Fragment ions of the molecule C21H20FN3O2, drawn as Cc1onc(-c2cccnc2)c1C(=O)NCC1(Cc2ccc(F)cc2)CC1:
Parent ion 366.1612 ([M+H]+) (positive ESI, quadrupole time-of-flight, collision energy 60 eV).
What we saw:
strong (>30%): 109.045 [C7H6F+] 79.042 145.040 105.046
medium (5-30%): 131.061 159.056 78.035 119.025 104.050 135.060 [C9H8F+] 202.062 [C10H8N3O2+] 83.030
CCS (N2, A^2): 181.3
